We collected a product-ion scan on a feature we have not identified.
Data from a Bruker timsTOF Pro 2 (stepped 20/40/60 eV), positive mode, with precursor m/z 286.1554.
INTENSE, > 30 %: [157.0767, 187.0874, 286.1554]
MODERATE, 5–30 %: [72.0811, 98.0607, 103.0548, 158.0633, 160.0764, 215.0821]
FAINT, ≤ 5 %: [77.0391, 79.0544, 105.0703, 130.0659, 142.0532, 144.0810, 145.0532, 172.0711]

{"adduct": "[M+H]+", "neutral_mass": "285.1477", "precursor_ion": "C16H20N3O2+", "fragments": "215.0821 C12H11N2O2+, 187.0874 C11H11N2O+, 157.0767 C10H9N2+", "neutral_losses": "C4H9N (pyrrolidine) to 215.0821", "diagnostic_ions": "77.0391 = phenyl", "formula": "C16H19N3O2", "rdbe": "9", "groups": "amide; benzene ring; pyrrolidine; pyrimidine", "smiles": "CCc1ccc2nc(CC(=O)N3CCCC3)[nH]c(=O)c2c1", "name": "6-ethyl-2-[2-oxo-2-(pyrrolidin-1-yl)ethyl]-3,4-dihydroquinazolin-4-one"}
